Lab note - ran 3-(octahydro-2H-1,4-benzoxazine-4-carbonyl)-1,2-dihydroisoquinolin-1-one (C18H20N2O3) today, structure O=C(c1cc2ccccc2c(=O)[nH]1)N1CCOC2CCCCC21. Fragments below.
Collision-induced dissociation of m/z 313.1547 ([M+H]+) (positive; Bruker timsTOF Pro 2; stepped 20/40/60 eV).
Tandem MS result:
  Ion m/z INTENSITY       ion
   89.039        42
  117.034         8
  144.045       100   C9H6NO+
  153.045         3  C10H5N2+
  171.056        10 C10H7N2O+
  172.040        44 C10H6NO2+
  215.082        26 C12H11N2O2+
  313.155        35 C18H21N2O3+
Collision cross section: 172.3
